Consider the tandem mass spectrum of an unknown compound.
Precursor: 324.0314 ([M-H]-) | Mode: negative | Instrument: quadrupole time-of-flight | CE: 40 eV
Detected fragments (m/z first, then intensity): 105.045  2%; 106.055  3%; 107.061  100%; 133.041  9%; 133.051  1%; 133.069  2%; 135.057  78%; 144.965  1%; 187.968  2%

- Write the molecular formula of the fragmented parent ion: C14H12Cl2N3O2-
- Candidate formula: C14H13Cl2N3O2
- Connectivity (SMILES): O=C(NC1(c2ncc[nH]2)CCOC1)c1cccc(Cl)c1Cl
